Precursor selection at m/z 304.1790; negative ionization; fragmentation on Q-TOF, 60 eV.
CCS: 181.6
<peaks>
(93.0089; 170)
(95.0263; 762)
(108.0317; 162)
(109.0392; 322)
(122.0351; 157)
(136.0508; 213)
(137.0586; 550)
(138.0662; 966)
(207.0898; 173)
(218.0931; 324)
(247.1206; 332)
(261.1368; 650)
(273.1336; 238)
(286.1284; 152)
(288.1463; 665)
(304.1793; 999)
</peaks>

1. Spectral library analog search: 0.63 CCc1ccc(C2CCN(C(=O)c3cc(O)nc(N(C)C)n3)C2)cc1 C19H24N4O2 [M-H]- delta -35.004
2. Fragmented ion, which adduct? [M-H]-
3. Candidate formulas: C12H24FN5O3 (-0.1 ppm), C15H23N5O2 (+3.6 ppm), C10H24ClN9 (+6.4 ppm), C10H23F4N5O (+7.9 ppm); 12 CHNOPSFCl formulas within 10 ppm
4. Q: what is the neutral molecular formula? C15H23N5O2
5. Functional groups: amide; secondary amine; piperidine; pyrrolidine; pyrimidine
6. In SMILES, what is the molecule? CN(C)c1nc(O)cc(C(=O)N2CCC3(CCNCC3)C2)n1
